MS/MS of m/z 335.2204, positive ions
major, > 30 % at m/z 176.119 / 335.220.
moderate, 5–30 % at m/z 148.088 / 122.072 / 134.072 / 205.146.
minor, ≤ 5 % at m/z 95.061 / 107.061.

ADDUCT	[M+H]+
FORMULA	C16H26N6O2
FRAGMENTS	205.146 C11H17N4+; 176.119 C10H14N3+; 148.088 C8H10N3+; 134.072 C7H8N3+; 122.072 C6H8N3+
GROUPS	amide, secondary amine, piperidine
SMILES	CC(=O)NCCNC(=O)CNC1CCCN(c2ccc(C)nn2)C1
INSTRUMENT	Bruker timsTOF Pro 2
COLLISION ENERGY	20/40/60 eV combined
CCS	180.7
